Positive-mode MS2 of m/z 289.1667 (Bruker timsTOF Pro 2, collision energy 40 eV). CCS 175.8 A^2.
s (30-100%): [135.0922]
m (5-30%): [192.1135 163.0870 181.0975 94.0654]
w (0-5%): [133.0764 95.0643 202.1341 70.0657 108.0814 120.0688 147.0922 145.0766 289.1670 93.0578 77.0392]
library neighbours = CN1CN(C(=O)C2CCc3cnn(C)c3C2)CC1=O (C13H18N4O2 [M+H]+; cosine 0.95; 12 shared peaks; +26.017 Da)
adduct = [M+H]+
neutral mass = 288.1586
candidate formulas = C7H22ClFN8O (+1.8 ppm), C15H20N4O2 (+2.8 ppm), C15H28OS2 (+4.4 ppm), C12H24N4O2S (-8.9 ppm); 16 CHNOPSFCl formulas within 10 ppm
formula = C15H20N4O2
smiles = Cn1ncc2c1CC(C(=O)N1CC(=O)N(C3CC3)C1)CC2
